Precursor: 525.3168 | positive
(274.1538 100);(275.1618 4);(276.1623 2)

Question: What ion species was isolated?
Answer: [2M+Na]+
Question: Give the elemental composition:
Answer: C13H21N3O2
Question: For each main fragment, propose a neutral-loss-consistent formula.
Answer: 274.1538 C13H21N3NaO2+
Question: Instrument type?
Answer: Bruker timsTOF Pro 2
Question: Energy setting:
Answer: 40 eV
Question: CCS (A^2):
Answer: 239.6
